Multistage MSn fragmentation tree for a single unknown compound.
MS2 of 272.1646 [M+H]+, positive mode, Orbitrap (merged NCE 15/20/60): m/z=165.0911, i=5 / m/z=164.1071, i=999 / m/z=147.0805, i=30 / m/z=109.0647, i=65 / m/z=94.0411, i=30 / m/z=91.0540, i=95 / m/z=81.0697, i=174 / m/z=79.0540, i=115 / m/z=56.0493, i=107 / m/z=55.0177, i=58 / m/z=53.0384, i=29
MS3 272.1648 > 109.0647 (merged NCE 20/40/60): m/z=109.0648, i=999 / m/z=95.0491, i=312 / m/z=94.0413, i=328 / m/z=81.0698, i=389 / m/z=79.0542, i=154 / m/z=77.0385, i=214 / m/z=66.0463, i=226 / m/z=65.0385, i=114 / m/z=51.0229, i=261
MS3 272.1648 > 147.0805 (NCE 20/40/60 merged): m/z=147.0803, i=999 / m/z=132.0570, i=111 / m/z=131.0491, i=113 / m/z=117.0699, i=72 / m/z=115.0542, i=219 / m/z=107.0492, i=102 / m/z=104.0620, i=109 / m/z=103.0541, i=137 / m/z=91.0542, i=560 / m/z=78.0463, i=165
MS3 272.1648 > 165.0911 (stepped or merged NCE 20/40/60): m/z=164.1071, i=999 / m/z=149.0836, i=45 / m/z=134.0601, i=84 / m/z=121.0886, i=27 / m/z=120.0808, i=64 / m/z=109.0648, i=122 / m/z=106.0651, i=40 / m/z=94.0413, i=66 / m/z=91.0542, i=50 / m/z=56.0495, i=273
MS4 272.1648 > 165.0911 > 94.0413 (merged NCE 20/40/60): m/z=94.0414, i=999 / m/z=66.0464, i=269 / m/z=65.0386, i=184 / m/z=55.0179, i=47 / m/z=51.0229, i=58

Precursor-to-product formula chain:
C17H22NO2+ -(C10H13NO)-> C7H9O+
C17H22NO2+ -(C7H11NO)-> C10H11O+
FORMULA: C17H21NO2
SMILES: COc1ccc(C2(NC(=O)C3CC3C3CC3)CC2)cc1
